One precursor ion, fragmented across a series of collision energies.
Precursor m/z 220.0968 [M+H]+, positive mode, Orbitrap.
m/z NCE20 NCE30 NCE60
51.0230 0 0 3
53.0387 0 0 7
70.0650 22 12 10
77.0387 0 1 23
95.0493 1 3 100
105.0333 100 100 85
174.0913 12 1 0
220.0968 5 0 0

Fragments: 174.0913 C11H12NO+; 105.0333 C7H5O+; 77.0387 C6H5+; 70.0650 C4H8N+
Formula: C12H13NO3
Smiles: O=C(O)C1CCCN1C(=O)c1ccccc1
Name: 1-benzoylpyrrolidine-2-carboxylic acid
